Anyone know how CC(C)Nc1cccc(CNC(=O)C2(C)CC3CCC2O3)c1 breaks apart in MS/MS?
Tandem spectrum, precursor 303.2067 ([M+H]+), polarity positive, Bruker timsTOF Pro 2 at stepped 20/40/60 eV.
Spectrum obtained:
Major (30-100%) | 106.066; 261.161; 303.207
Moderate (5-30%) | 77.040; 79.056; 111.082; 133.089; 148.113
Minor (0-5%) | 91.056; 93.071; 120.082
